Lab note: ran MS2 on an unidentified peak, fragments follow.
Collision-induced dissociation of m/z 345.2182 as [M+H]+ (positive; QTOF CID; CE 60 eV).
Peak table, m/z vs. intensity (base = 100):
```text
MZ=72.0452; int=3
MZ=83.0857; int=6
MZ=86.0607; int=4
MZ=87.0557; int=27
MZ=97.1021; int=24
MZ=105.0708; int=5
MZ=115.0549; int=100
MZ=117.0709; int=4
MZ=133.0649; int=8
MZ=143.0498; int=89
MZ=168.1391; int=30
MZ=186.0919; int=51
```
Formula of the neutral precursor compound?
C20H28N2O3
In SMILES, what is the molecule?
O=C(CC1CCCCC1)NCCNC(=O)C1(O)Cc2ccccc2C1
Name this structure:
2-cyclohexyl-N-{2-[(2-hydroxy-2,3-dihydro-1H-inden-2-yl)formamido]ethyl}acetamide
